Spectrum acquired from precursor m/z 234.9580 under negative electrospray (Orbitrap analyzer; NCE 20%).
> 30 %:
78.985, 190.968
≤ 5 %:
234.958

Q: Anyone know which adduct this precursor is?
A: [M-H]-
Q: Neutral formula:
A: C6H5ClN2O4S
Q: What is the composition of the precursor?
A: C6H4ClN2O4S-
Q: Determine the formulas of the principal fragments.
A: 190.968 C5H4ClN2O2S-; 78.985 CH3O2S-
Q: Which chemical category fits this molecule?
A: Pyrimidines and pyrimidine derivatives
Q: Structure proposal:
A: c1(S(C)(=O)=O)ncc(Cl)c(C(=O)O)n1
